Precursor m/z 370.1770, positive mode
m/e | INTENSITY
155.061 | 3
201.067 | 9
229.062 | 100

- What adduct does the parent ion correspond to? [M+H]+
- What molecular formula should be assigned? C20H23N3O4
- Interpreted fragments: 229.062 C12H9N2O3+, 201.067 C11H9N2O2+
- Putative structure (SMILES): Cc1c(C(=O)O)cnn1-c1ccc(C(=O)N(CC2CCOC2)C2CC2)cc1
- Which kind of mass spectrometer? Bruker timsTOF Pro 2
- Energy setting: 40 eV
- CCS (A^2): 192.0
